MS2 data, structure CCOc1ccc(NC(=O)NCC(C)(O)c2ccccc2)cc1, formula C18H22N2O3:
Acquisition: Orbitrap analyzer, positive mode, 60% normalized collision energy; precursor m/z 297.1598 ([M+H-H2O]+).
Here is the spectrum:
(117.069, 100) [C9H9+] (134.096, 54) [C9H12N+] (115.054, 37) [C9H7+] (56.049, 15) [C3H6N+] (91.054, 11) [C7H7+] (108.044, 8) [C6H6NO+] (119.073, 5) [C8H9N+]
